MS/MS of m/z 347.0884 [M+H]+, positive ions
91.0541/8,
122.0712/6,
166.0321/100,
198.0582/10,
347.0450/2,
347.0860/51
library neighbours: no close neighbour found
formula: C17H18N2O2S2
fragments: 198.0582 C9H12NO2S+; 166.0321 C8H8NOS+; 91.0541 C7H7+
smiles: COC(=O)c1c(NC(=S)NCc2ccccc2)sc2c1CCC2
instrument: Orbitrap ID-X
collision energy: NCE 20
